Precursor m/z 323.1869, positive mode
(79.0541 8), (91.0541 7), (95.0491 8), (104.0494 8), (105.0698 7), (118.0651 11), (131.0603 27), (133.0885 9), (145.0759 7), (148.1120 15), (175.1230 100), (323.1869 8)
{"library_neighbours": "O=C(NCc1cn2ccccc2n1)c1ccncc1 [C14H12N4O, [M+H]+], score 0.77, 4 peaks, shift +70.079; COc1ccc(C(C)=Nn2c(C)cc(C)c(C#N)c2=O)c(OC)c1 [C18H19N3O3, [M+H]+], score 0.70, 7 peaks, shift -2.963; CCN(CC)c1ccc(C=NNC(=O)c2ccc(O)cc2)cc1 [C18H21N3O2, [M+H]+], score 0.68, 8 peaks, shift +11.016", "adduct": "[M+H]+", "candidate_formulas": "C19H22N4O (+0.8 ppm), C14H22F4N4 (+4.9 ppm), C18H27ClN2O (-4.9 ppm); 14 CHNOPSFCl formulas within 5 ppm", "formula": "C19H22N4O", "diagnostic_ions": "91.0541 = benzyl/tropylium", "smiles": "CCN(CC)c1ccc(C=Nn2c(C)cc(C)c(C#N)c2=O)cc1", "instrument": "Orbitrap ID-X, MSn scans merged into one pseudo-MS2", "collision_energy": "merged NCE 15/20/40/60"}
